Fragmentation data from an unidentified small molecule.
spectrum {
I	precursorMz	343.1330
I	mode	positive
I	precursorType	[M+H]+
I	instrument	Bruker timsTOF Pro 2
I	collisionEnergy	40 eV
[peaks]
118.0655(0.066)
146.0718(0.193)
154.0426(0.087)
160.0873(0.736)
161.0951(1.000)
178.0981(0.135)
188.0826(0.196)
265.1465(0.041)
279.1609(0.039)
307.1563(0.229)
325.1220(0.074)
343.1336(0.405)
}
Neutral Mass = 342.1247
Precursor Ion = C18H20ClN4O+
Neutral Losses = ClH (hydrogen chloride) to 307.1563
Formula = C18H19ClN4O
Groups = amide; benzene ring; pyridine; pyrazole; aryl chloride
Smiles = Cc1cc(C)c(NC(=O)c2cc(C)nc3c2c(C)nn3C)c(Cl)c1
